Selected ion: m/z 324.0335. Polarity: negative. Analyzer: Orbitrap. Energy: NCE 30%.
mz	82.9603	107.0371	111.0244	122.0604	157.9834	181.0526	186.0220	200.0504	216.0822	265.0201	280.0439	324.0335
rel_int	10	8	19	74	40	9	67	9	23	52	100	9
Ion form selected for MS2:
[M-H]-
Deduce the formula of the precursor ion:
C14H11FNO5S-
Identify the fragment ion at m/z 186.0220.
C7H8NO3S-
Elemental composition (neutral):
C14H12FNO5S
Contained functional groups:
carboxylic acid; methoxy; aniline nitrogen; sulfonamide; benzene ring; aryl fluoride
Structure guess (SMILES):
COc1ccccc1NS(=O)(=O)c1cc(C(=O)O)ccc1F
